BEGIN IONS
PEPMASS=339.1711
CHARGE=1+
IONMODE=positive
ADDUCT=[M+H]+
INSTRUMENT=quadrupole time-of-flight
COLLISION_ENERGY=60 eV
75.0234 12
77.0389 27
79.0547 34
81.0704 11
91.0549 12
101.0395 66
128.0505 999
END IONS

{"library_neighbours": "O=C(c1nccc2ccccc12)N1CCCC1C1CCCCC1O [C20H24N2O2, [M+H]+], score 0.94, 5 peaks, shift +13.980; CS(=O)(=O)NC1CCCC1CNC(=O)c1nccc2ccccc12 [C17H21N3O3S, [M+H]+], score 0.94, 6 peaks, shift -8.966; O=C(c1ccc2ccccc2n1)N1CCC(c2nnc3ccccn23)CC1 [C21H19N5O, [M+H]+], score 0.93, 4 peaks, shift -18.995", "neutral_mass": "338.1630", "candidate_formulas": "C13H28ClN4O2P (-0.1 ppm), C20H22N2O3 (+2.3 ppm), C8H22F4N8S (+4.1 ppm), C14H27ClN2O5 (+8.8 ppm); 45 CHNOPSFCl formulas within 10 ppm", "formula": "C20H22N2O3", "rdbe": "11", "groups": "ester, amide, methoxy, benzene ring, pyridine, pyrrolidine", "smiles": "C12CCCCC1N(C(=O)c1ccc3ccccc3n1)C(C(=O)OC)C2"}
